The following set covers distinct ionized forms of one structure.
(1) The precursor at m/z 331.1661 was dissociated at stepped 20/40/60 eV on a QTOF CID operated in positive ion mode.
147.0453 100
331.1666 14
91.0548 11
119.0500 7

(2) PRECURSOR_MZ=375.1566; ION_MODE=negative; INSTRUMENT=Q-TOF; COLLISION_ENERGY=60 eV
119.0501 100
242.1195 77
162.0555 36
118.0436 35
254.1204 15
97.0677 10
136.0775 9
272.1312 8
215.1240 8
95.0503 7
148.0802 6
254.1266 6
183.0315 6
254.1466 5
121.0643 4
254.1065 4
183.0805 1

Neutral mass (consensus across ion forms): 330.1588 from 331.1661 as [M+H]+, 330.1584 from 375.1566 as [M+HCOO]-
Provide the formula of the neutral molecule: C18H22N2O4. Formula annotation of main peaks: from the [M+H]+ precursor, 147.0453 C9H7O2+; 119.0500 C8H7O+; 91.0548 C7H7+. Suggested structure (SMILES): CNC(=O)C12CCOCC1CN(C(=O)c1ccc3c(c1)CCO3)C2.
